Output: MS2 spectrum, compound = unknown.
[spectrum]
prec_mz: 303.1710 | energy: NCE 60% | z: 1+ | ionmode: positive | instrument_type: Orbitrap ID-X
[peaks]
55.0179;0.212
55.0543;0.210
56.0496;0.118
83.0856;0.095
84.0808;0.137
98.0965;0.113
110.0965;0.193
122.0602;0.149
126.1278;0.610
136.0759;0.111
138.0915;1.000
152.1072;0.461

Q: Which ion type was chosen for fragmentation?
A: [M+H]+
Q: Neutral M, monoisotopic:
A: 302.1630
Q: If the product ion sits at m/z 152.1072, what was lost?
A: C8H9NO2
Q: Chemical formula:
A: C17H22N2O3
Q: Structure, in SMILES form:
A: COc1ccc(N2C(=O)CC(N3CCC(C)CC3)C2=O)cc1
Q: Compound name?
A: 1-(4-Methoxyphenyl)-3-(4-methyl-1-piperidinyl)-2,5-pyrrolidinedione
